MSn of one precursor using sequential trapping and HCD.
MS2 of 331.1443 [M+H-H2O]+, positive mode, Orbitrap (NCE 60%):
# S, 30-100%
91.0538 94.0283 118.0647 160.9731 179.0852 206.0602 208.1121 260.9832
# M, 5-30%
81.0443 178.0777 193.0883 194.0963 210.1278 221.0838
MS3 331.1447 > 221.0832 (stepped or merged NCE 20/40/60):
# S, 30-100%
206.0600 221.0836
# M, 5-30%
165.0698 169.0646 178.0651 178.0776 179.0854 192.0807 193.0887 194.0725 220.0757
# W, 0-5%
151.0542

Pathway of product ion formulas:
C21H19N2O2+ -(C6H8NO)-> C15H11NO+
Formula:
C21H20N2O3
Connectivity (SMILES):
c1cc(C(O)(C(=O)NN=Cc2ccco2)c2ccc(C)cc2)ccc1C
